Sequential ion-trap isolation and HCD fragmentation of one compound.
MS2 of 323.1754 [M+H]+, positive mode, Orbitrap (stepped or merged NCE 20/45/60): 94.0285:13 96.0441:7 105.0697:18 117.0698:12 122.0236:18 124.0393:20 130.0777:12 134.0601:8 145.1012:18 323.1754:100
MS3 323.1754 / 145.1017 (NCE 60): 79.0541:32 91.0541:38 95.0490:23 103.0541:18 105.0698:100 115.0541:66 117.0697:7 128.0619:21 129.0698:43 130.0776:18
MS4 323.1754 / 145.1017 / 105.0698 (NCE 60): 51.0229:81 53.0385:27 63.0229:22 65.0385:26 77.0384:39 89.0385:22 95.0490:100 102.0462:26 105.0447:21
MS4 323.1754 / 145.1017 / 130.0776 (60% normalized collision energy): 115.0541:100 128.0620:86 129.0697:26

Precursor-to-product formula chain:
C20H23N2O2+, minus C9H10N2O2 gives C11H13+, minus C3H4 gives C8H9+
C20H23N2O2+, minus C9H10N2O2 gives C11H13+, minus CH3 gives C10H10+
Question: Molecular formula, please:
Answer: C20H22N2O2
Question: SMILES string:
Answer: Cc1ccccc1C1CC(N(C(=O)c2cncc(O)c2)C2CC2)C1
Question: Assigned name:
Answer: N-cyclopropyl-5-hydroxy-N-[3-(2-methylphenyl)cyclobutyl]pyridine-3-carboxamide
